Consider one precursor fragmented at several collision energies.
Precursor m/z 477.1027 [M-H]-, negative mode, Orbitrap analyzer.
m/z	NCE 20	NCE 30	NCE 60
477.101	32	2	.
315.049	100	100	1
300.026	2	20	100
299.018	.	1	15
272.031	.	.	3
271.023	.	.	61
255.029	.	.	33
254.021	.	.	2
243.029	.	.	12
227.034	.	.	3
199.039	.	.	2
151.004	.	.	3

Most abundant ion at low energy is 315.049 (C16H11O7-); at high energy it is 300.026 (C15H8O7-).
FORMULA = C22H22O12
SMILES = COc1c(-c2ccc(O)c(OC3OC(CO)C(O)C(O)C3O)c2)oc2cc(O)cc(O)c2c1=O
